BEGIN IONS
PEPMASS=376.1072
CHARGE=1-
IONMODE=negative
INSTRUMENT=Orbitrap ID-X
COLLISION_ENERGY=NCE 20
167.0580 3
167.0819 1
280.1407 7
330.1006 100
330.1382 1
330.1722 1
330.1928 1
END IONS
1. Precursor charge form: [M+HCOO]-
2. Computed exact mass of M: 331.1088
3. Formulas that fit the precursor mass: C17H18ClN3O2 (+0.7 ppm), C12H23F2NO3S2 (+0.8 ppm), C12H21ClF3N3S (-2.1 ppm); 26 CHNOPSFCl formulas within 5 ppm
4. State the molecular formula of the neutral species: C17H18ClN3O2
5. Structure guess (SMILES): NC(=O)C1(NC(=O)c2ccc(Cl)c3ncccc23)CCCCC1
6. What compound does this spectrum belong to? N-(1-carbamoylcyclohexyl)-8-chloroquinoline-5-carboxamide
